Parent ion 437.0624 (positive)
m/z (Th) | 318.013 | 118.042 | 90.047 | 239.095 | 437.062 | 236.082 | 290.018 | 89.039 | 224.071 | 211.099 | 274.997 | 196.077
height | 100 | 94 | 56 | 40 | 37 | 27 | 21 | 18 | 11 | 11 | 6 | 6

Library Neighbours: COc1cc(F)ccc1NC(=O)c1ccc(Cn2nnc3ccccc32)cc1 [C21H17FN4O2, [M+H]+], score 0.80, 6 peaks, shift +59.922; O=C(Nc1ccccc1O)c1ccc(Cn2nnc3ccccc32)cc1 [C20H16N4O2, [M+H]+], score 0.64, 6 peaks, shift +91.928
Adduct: [M+H]+
Neutral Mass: 436.0535
Formula: C21H17BrN4O2
Fragments: 318.013 C15H13BrNO2+, 290.018 C14H13BrNO+, 236.082 C14H10N3O+, 118.042 C6H4N3+, 90.047 C7H6+
Smiles: COc1ccc(Br)cc1NC(=O)c1ccc(Cn2nnc3ccccc32)cc1
Instrument: Bruker timsTOF Pro 2
Collision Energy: 20/40/60 eV combined
Ccs: 208.3
